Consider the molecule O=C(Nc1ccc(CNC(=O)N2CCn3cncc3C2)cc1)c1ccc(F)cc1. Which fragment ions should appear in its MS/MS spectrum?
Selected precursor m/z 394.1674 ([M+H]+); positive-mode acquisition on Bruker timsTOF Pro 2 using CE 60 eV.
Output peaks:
75.024 2
81.045 19
95.030 22 C6H4F+
107.050 3
122.071 3 C6H8N3+
123.024 100 C7H4FO+
124.087 19
150.067 2 C7H8N3O+
253.078 4 C15H10FN2O+
CCS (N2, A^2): 186.6
